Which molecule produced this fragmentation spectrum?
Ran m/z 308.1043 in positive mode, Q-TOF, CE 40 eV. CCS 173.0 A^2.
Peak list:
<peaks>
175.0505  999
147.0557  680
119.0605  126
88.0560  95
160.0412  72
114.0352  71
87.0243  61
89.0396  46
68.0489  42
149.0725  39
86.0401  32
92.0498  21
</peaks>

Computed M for [M+H]+: 308.1043 - 1.0073 = 307.0970
Accurate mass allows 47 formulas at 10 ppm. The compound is C14H14FN3O4 (+0.6 ppm, 9 rings plus double bonds).
Fragment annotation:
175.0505 C9H7N2O2+, loss of C5H8FNO2
160.0412 C6H7FNO3+, loss of C8H8N2O
147.0557 C8H7N2O+, loss of C6H8FNO3
119.0605 C7H7N2+, loss of C7H8FNO4
88.0560 C4H7FN+, loss of C10H8N2O4
Parts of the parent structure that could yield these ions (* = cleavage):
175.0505 *C(=O)c1ccc2[nH]c(=O)n(C)c2c1
160.0412 *C(=O)N1CCC(F)(C(=O)O)C1
147.0557 *c1ccc2[nH]c(=O)n(C)c2c1
88.0560 *N1CCC(*)(F)C1
Best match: Cn1c(=O)[nH]c2ccc(C(=O)N3CCC(F)(C(=O)O)C3)cc21 [C14H14FN3O4]
